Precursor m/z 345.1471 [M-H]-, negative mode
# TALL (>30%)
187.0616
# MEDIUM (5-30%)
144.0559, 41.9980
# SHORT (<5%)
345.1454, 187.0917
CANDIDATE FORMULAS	C14H29F2O3PS (+0.2 ppm), C19H18N6O (+0.5 ppm), C16H19FN6O2 (-2.8 ppm); 37 CHNOPSFCl formulas within 5 ppm
FORMULA	C19H18N6O
GROUPS	amide; benzene ring; pyridine; imidazole; pyrazole
SMILES	Cn1c(CCNC(=O)c2cc(-c3ccccn3)n[nH]2)nc2ccccc21
INSTRUMENT	Orbitrap ID-X
COLLISION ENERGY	30% (normalized)
